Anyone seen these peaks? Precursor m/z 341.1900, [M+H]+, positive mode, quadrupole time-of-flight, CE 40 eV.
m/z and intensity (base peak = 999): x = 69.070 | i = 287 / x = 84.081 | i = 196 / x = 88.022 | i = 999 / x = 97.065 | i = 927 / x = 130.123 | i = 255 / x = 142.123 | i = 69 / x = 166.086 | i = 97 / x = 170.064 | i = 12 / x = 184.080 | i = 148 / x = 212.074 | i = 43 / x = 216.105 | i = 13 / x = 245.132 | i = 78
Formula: C17H28N2O3S
Smiles: CCOC1CCN(C(=O)C2CSCN2C(=O)C2CCCC2)CC1
